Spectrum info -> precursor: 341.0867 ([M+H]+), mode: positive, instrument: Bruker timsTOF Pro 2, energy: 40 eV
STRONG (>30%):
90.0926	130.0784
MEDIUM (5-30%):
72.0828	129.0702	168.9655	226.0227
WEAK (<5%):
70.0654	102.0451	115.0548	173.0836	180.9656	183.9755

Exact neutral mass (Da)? 340.0786. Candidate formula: C15H21BrN2O2. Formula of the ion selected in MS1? C15H22BrN2O2+. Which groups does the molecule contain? alcohol, urea, benzene ring, aryl bromide. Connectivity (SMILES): CC(CO)N(C)C(=O)NCC1(c2cccc(Br)c2)CC1.
